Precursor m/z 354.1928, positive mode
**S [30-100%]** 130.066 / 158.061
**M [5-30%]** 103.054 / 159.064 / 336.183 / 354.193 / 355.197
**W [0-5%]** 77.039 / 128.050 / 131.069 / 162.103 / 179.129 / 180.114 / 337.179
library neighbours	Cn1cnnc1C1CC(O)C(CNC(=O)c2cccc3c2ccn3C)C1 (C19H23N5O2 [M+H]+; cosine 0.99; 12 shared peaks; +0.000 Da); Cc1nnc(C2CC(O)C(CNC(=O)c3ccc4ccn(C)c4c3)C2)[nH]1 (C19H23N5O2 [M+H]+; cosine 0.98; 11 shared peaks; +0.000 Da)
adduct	[M+H]+
candidate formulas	C19H23N5O2 (+1.0 ppm), C11H24F5N5O2 (+1.4 ppm), C16H27ClF3N3 (+2.7 ppm), C17H22F3N5 (+7.9 ppm); 34 CHNOPSFCl formulas within 10 ppm
formula	C19H23N5O2
fragments	336.183 C19H22N5O+, 158.061 C10H8NO+, 130.066 C9H8N+
groups	amide; alcohol; benzene ring; indole
smiles	Cn1cnnc1C1CC(O)C(CNC(=O)c2ccc3ccn(C)c3c2)C1
instrument	Bruker timsTOF Pro 2
collision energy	20/40/60 eV combined
ccs	189.4
